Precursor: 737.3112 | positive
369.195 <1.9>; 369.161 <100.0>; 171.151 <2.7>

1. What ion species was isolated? [2M+H]+
2. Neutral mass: 368.1518
3. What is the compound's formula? C16H24N4O4S
4. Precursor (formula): C32H49N8O8S2+
5. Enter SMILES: CS(=O)(=O)c1ccc(NC(=O)N2CCN(CC3CCCO3)CC2)cn1
6. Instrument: Bruker timsTOF Pro 2
7. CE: 20 eV
8. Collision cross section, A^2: 266.4
